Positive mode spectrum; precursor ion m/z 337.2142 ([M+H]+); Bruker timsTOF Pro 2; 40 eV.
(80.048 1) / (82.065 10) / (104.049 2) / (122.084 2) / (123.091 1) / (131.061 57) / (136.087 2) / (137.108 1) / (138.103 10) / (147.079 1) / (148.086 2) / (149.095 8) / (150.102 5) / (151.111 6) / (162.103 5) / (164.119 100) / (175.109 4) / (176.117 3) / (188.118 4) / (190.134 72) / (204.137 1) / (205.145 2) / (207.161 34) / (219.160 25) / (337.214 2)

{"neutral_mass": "336.2062", "candidate_formulas": "C16H33FN2S2 (0.0 ppm), C19H24N6 (+2.0 ppm), C13H26F2N6O2 (-4.8 ppm); 25 CHNOPSFCl formulas within 10 ppm", "formula": "C19H24N6", "fragments": "219.160 C12H19N4+, 207.161 C11H19N4+, 190.134 C11H16N3+, 164.119 C9H14N3+, 149.095 C8H11N3+, 138.103 C7H12N3+, 131.061 C8H7N2+, 82.065 C5H8N+", "smiles": "CC(C)c1cc(N2CCN(Cc3nc4ccccc4[nH]3)CC2)ncn1", "name": "2-({4-[6-(propan-2-yl)pyrimidin-4-yl]piperazin-1-yl}methyl)-1H-1,3-benzodiazole"}
